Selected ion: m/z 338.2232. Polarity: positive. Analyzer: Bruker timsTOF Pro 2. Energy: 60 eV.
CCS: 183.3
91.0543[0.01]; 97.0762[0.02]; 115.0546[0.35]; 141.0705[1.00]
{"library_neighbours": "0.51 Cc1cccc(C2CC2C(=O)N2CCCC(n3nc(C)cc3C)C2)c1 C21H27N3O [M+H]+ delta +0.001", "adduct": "[M+H]+", "formula": "C21H27N3O", "smiles": "c1ccc2cccc(CN3CCN(CC(=O)NCC4CC4)CC3)c2c1"}
